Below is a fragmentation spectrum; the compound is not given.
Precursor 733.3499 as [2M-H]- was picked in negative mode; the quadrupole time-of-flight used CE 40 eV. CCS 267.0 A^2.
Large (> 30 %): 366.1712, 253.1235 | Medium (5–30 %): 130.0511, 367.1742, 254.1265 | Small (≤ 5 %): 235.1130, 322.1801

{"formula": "C22H25NO4", "groups": "carboxylic acid; amide; benzene ring; morpholine", "smiles": "O=C(O)C1COCCN1C(=O)CC(Cc1ccccc1)Cc1ccccc1", "name": "4-(3-benzyl-4-phenylbutanoyl)morpholine-3-carboxylic acid"}
